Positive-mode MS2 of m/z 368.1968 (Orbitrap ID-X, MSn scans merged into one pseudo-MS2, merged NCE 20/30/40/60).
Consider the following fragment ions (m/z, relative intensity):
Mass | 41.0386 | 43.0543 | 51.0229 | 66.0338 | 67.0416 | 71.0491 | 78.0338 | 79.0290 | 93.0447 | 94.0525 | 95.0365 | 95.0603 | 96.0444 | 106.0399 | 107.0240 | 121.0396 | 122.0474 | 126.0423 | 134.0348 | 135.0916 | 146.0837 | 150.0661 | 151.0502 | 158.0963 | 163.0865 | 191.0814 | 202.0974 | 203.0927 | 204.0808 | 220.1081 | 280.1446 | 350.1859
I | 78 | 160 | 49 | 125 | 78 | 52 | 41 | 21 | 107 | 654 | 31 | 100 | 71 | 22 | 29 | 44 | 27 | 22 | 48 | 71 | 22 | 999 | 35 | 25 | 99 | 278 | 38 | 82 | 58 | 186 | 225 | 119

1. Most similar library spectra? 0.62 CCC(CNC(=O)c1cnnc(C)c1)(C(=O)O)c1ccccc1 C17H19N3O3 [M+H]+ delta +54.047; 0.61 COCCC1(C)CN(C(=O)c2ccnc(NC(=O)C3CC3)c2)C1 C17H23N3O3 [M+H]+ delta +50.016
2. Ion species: [M+H]+
3. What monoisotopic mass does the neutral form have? 367.1896
4. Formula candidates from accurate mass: C21H25N3O3 (-0.2 ppm), C12H27FN7O3P (-0.5 ppm), C18H26FN3O4 (-3.3 ppm); 23 CHNOPSFCl formulas within 5 ppm
5. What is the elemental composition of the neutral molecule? C21H25N3O3
6. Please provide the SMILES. CC(C)C(=O)Nc1cc(C(=O)N2CCC(O)(c3ccccc3)CC2)ccn1
